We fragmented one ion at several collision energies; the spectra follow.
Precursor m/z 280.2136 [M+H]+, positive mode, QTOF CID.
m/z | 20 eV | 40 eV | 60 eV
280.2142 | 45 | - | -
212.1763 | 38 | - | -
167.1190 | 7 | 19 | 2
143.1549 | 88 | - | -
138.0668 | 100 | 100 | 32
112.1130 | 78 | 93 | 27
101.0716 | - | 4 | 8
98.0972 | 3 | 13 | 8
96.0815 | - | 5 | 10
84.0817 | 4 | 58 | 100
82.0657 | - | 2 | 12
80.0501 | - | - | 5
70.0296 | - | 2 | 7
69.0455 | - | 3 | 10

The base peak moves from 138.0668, C6H8N3O+, at the lowest energy to 84.0817, C5H10N+, at the highest.
formula: C14H25N5O
name: 3-{[1-(dimethylamino)cyclobutyl]methyl}-1-[2-(1H-imidazol-1-yl)ethyl]-3-methylurea
smiles: CN(CC1(N(C)C)CCC1)C(=O)NCCn1ccnc1
